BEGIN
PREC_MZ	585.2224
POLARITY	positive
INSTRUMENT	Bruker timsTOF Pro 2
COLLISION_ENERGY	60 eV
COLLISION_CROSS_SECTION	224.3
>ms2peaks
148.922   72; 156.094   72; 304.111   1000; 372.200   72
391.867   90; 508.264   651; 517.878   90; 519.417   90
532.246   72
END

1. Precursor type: [2M+Na]+
2. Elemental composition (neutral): C13H16FN3O3
